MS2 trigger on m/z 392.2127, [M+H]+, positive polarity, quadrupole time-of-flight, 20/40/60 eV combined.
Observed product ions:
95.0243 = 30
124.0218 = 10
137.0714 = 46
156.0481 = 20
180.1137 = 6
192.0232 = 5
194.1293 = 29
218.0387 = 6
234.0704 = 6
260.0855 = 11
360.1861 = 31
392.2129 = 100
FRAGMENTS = 360.1861 C18H26N5OS+; 194.1293 C10H16N3O+; 156.0481 C7H10NOS+; 137.0714 C7H9N2O+; 95.0243 C4H3N2O+
NEUTRAL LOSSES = CH4O (methanol) to 360.1861
FORMULA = C19H29N5O2S
RDBE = 8
GROUPS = amide, methoxy, tertiary amine, pyrazole, thiazole
SMILES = COC(C)c1nc(CN2CCCN(C(=O)c3ccn(C(C)C)n3)CC2)cs1
